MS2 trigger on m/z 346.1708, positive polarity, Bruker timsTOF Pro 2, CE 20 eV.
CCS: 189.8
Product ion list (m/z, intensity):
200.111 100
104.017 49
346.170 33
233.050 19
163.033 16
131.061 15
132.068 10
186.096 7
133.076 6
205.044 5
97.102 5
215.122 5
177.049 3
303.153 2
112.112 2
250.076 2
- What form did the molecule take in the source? [M+H]+
- Give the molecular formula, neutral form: C17H23N5OS
- What's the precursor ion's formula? C17H24N5OS+
- Can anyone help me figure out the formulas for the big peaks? 233.050 C10H9N4OS+; 200.111 C10H18NOS+; 186.096 C9H16NOS+; 104.017 C3H6NOS+; 97.102 C7H13+
- Contained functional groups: amide; thioether; benzene ring
- Structure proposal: CC1CCC(NC(=O)CSCc2nnnn2-c2ccccc2)CC1
